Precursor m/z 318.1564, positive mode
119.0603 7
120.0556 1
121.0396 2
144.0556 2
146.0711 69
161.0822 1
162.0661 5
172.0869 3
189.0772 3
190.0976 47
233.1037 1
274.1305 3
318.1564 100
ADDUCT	[M+H]+
CANDIDATE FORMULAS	C15H19N5O3 (+1.1 ppm), C13H21F2N5S (+1.7 ppm), C10H22F3N5OS (-1.9 ppm), C9H25Cl2N7O (-2.0 ppm), C14H24ClN3O3 (-4.7 ppm); 16 CHNOPSFCl formulas within 5 ppm
FORMULA	C15H19N5O3
FRAGMENTS	119.0603 C7H7N2+
GROUPS	amide, pyridine, morpholine
SMILES	CC(C)NC(=O)c1nc(-c2ccnc(N3CCOCC3)c2)no1
NAME	3-[2-(MORPHOLIN-4-YL)PYRIDIN-4-YL]-N-(PROPAN-2-YL)-1,2,4-OXADIAZOLE-5-CARBOXAMIDE
INSTRUMENT	Orbitrap ID-X
COLLISION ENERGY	stepped or merged NCE 20/45/60
